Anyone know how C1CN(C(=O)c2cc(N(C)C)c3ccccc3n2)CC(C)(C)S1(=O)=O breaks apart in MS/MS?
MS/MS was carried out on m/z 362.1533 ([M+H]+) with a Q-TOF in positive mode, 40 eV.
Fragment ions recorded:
mz,intensity,formula
130.0655,4,C9H8N+
143.0721,2,
144.0812,3,
154.0657,3,C11H8N+
156.0687,7,
169.0766,6,C11H9N2+
171.0921,100,C11H11N2+
186.1157,7,C12H14N2+
189.1028,3,
228.1137,3,C13H14N3O+
362.1540,10,C18H24N3O3S+
CCS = 185.0
